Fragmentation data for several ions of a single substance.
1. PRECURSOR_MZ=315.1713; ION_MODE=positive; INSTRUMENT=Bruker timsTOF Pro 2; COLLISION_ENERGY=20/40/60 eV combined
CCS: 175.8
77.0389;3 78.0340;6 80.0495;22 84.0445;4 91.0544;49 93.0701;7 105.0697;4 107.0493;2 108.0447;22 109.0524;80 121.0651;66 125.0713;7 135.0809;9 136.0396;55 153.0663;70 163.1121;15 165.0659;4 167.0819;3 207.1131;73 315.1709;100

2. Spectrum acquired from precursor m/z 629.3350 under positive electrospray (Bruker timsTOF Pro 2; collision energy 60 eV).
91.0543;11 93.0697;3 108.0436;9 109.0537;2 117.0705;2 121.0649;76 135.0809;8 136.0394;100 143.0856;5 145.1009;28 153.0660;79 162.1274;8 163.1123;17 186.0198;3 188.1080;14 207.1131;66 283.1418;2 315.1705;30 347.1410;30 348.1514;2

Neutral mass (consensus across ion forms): 314.1640 from 315.1713 as [M+H]+, 314.1639 from 629.3350 as [2M+H]+
FORMULA	C18H22N2O3
FRAGMENTS	from the [2M+H]+ precursor, 315.1705 C18H23N2O3+, 207.1131 C11H15N2O2+, 153.0660 C7H9N2O2+, 145.1009 C11H13+, 136.0394 C7H6NO2+
SMILES	COc1ccccc1C(C)(C)CNC(=O)c1ccn(C)c(=O)c1
